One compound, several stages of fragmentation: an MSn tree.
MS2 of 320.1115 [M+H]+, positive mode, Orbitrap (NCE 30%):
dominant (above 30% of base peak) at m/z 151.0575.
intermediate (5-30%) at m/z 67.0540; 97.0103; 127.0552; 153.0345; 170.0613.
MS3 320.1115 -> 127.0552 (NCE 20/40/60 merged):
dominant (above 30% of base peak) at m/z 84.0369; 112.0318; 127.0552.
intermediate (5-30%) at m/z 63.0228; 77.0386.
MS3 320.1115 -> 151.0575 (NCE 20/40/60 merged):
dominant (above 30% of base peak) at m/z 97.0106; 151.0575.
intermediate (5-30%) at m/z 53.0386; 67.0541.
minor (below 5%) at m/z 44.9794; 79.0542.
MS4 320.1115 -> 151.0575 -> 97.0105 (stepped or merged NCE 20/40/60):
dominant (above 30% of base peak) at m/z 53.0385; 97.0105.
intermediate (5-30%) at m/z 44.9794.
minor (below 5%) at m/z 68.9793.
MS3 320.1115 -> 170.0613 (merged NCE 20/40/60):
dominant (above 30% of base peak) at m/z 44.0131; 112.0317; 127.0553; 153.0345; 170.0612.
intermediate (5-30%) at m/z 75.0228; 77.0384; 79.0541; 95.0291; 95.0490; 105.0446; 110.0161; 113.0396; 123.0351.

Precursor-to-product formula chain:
C17H19FNO2S+ -(C10H11NOS)-> C7H8FO+
C17H19FNO2S+ -(C8H8FNO2)-> C9H11S+ -(C4H6)-> C5H5S+
C17H19FNO2S+ -(C9H10S)-> C8H9FNO2+
Formula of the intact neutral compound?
C17H18FNO2S
What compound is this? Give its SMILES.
COc1ccc(C(=O)NC2(c3cccs3)CCCC2)cc1F
